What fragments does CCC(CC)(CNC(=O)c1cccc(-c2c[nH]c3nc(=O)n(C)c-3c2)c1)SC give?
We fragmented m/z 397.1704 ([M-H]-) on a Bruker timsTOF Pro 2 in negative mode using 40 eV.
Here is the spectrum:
above 30% of base peak: 223.0737 335.1504 349.1665 397.1698
5-30%: 279.0910
below 5%: 263.0952 279.0779 306.1109 336.1396
